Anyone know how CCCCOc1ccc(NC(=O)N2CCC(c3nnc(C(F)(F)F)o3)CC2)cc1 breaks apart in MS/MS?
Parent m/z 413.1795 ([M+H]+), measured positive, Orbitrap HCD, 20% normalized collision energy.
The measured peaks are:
S 30-100% at m/z 222.085 248.064 249.140 266.075 413.179.
M 5-30% at m/z 192.102.
W 0-5% at m/z 205.059.
